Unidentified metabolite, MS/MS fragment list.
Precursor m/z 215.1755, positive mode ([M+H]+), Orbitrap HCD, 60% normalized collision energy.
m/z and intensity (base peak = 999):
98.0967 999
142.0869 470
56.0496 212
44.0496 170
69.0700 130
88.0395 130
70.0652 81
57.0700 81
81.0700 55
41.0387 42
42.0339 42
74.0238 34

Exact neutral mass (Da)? 214.1681. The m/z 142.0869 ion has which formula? C7H12NO2+. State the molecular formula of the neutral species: C11H22N2O2. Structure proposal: CC(C)(C)OC(=O)N1CCC(CN)CC1.
